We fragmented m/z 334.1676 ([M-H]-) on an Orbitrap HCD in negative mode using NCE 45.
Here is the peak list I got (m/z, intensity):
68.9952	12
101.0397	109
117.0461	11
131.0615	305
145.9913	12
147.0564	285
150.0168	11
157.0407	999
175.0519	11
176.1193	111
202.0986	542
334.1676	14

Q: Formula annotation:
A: C19H21N5O
Q: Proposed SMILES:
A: O=C(Cc1[nH]nc2ccccc12)Nc1cc(C2CC3CCC2C3)[nH]n1
